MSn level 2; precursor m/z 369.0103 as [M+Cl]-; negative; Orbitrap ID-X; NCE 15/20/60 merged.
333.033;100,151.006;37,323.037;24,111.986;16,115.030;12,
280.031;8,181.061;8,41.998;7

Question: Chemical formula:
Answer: C13H11ClN6OS
Question: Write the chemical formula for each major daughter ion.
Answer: 333.033 C13H10ClN6OS-, 41.998 CNO-
Question: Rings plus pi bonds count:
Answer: 11
Question: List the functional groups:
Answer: amide, benzene ring, thiazole, aryl chloride
Question: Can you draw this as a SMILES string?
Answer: Cc1ncc(CNC(=O)c2ccc(-n3cnnn3)cc2Cl)s1
